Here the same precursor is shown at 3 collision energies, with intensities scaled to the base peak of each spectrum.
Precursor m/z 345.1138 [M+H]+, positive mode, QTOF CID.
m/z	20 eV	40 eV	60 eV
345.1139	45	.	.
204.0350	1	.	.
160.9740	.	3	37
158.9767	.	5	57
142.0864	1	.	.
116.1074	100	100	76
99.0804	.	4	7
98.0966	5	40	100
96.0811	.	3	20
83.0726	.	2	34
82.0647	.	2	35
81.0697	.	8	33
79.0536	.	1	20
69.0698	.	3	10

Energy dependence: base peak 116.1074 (C6H14NO+) at low CE -> 98.0966 (C6H12N+) at high CE.
1. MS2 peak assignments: 158.9767 C7H5Cl2+, 116.1074 C6H14NO+, 98.0966 C6H12N+, 96.0811 C6H10N+, 83.0726 C5H9N+, 82.0647 C5H8N+, 81.0697 C6H9+, 79.0536 C6H7+
2. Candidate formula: C16H22Cl2N2O2
3. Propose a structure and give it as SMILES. CC1CCN(C(=O)NCCCc2ccc(Cl)cc2Cl)C1CO
4. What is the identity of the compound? N-[3-(2,4-dichlorophenyl)propyl]-2-(hydroxymethyl)-3-methylpyrrolidine-1-carboxamide
